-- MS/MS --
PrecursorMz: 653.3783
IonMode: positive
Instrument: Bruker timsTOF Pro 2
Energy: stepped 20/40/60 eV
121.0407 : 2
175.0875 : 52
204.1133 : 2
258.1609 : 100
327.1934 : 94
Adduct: [2M+H]+
Formula: C17H22N6O
Smiles: O=C(c1ccc(NCC2CC2)nc1)N1CCCC1Cn1ccnn1
Name: N-(cyclopropylmethyl)-5-[(2S)-2-[(1H-1,2,3-triazol-1-yl)methyl]pyrrolidine-1-carbonyl]pyridin-2-amine
